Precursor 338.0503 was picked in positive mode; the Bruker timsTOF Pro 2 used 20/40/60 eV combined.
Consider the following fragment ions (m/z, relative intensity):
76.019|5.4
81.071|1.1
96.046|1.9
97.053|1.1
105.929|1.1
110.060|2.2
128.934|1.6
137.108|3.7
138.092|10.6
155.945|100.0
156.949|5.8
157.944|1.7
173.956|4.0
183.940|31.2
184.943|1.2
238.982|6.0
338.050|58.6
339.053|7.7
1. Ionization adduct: [M+H]+
2. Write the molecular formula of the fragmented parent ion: C14H17BrN3O2+
3. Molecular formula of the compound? C14H16BrN3O2
4. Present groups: amide, lactam, pyridine, piperidine, aryl bromide
5. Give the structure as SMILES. CN1CC2C(CCCN2C(=O)c2ncccc2Br)C1=O
